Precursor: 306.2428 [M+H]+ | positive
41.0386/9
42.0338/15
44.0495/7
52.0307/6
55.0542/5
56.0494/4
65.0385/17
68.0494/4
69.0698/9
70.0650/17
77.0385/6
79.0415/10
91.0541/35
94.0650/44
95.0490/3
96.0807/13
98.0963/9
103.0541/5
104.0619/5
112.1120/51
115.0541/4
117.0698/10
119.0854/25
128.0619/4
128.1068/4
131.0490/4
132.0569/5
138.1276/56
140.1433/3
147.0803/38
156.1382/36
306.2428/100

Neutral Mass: 305.2355
Candidate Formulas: C19H31NO2 (+0.1 ppm), C12H31N7S (-2.1 ppm), C14H32ClN5 (+2.9 ppm), C16H32FNO3 (-3.6 ppm)
Formula: C19H31NO2
Fragments: 156.1382 C9H18NO+, 147.0803 C10H11O+, 138.1276 C9H16N+, 119.0854 C9H11+, 112.1120 C7H14N+, 94.0650 C6H8N+, 91.0541 C7H7+, 65.0385 C5H5+
Diagnostic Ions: 91.0541 = benzyl/tropylium
Name: 1-(2-isopropyl-5-methylphenoxy)-3-(4-methyl-1-piperidinyl)-2-propanol
Smiles: Cc1ccc(C(C)C)c(OCC(O)CN2CCC(C)CC2)c1
Instrument: Orbitrap ID-X, MSn scans merged into one pseudo-MS2
Collision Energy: merged NCE 20/40/45/60
